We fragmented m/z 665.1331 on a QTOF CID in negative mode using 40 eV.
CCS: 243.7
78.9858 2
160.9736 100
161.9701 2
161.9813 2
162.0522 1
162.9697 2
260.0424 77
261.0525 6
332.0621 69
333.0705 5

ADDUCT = [2M-H]-
FORMULA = C13H19NO5S2
FRAGMENTS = 260.0424 C10H14NO3S2-; 160.9736 C5H5O2S2-
SMILES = CC(C)CN(CCC(=O)O)C(=O)c1ccc(S(C)(=O)=O)s1
